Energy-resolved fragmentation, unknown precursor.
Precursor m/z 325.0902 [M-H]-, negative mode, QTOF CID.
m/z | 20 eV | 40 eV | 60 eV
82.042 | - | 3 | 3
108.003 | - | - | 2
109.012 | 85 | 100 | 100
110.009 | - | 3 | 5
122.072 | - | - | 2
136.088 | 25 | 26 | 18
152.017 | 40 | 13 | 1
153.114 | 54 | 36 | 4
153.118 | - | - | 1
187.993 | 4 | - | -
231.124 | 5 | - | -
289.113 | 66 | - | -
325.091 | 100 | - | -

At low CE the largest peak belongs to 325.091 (C14H18ClN4OS-); by high CE, 109.012 (C6H5S-) is largest.
Q: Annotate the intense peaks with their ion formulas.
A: 289.113 C14H17N4OS-; 153.114 C7H13N4-; 152.017 C7H6NOS-; 136.088 C7H10N3-; 109.012 C6H5S-
Q: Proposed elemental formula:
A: C14H19ClN4OS
Q: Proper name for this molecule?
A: 3-(5-chlorothiophen-2-yl)-N-[2-methyl-1-(5-methyl-4H-1,2,4-triazol-3-yl)propyl]propanamide
Q: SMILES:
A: Cc1nnc(C(NC(=O)CCc2ccc(Cl)s2)C(C)C)[nH]1
